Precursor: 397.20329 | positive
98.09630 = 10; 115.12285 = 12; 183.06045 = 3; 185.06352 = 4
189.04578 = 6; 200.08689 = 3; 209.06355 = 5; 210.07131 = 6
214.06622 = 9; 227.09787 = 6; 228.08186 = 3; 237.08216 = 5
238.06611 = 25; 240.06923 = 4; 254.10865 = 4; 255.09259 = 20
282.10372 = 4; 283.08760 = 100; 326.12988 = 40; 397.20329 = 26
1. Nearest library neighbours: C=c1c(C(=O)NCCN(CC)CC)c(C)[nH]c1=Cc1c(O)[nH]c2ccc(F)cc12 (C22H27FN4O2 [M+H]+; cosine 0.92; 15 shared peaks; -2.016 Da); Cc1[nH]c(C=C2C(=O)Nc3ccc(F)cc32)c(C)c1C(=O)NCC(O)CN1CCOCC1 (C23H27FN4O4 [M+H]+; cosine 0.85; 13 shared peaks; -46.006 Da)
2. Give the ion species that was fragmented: [M+H]+
3. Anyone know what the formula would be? C22H25FN4O2
4. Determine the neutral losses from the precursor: C4H9N (pyrrolidine) to 326.12988
5. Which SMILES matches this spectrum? Cc1[nH]c(C=C2C(=O)Nc3ccc(F)cc32)c(C)c1C(=O)NCCN1CCCC1
6. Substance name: Toceranib
7. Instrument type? Orbitrap ID-X, MSn scans merged into one pseudo-MS2
8. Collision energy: stepped or merged NCE 20/30/40/60
